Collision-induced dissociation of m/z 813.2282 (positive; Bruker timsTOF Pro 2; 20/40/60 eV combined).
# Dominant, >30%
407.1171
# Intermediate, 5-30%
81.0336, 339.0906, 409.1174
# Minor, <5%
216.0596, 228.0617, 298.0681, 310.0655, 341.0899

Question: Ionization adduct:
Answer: [2M+H]+
Question: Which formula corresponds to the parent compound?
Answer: C21H18N4O3S
Question: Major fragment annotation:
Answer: 407.1171 C21H19N4O3S+; 81.0336 C5H5O+
Question: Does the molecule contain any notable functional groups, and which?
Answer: amide; lactam; benzene ring; furan; imidazole; thiazole
Question: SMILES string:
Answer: O=C(Nc1ccc(-c2cn3ccsc3n2)cc1)C1CC(=O)N(Cc2ccco2)C1
